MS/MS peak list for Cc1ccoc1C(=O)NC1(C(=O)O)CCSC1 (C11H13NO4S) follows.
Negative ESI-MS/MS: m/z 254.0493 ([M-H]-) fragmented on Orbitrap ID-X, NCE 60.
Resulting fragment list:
(41.0028, 30) C2HO-
(41.9981, 15) CNO-
(55.0184, 44) C3H3O-
(63.0235, 22) C5H3-
(81.0341, 100) C5H5O-
(123.0445, 33)
(164.0710, 45) C9H10NO2-
